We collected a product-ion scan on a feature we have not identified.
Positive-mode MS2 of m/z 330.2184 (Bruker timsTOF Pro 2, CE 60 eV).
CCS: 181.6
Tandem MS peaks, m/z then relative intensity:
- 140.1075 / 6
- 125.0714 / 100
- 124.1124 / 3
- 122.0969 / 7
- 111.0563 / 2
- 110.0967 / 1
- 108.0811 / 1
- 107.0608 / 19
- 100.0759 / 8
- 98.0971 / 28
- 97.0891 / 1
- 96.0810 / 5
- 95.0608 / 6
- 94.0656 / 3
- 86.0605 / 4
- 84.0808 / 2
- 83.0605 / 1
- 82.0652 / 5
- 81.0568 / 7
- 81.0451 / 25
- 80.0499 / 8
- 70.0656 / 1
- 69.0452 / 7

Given [M+H]+, one obtains M = 330.2184 - 1.0073 = 329.2111 Da.
Exam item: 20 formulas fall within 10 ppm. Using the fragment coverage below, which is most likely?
C16H28FN3O3 -1.1 ppm, 97%
C19H27N3O2 +2.4 ppm, 97%
C12H24FN9O +7.1 ppm, 97%
C16H31N3O2S -7.8 ppm, 97%
Equal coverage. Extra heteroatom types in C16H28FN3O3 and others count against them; C19H27N3O2 stands (+2.4 ppm, RDBE 8).
Going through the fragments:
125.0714 C6H9N2O+, loss of C13H19NO
122.0969 C8H12N+, loss of C11H16N2O2
107.0608 C6H7N2+, loss of C13H21NO2
100.0759 C5H10NO+, loss of C14H18N2O
98.0971 C6H12N+, loss of C13H16N2O2
81.0451 C4H5N2+, loss of C15H23NO2
80.0499 C5H6N+, loss of C14H22N2O2
Annotation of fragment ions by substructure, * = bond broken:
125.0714 *CC(O)Cn1cccn1
107.0608 *CC(*)Cn1cccn1
100.0759 *OC1CCN(*)CC1
98.0971 *CN1CCC(*)CC1
What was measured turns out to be Cc1cccc(C)c1OC1CCN(CC(O)Cn2cccn2)CC1, i.e. C19H27N3O2.
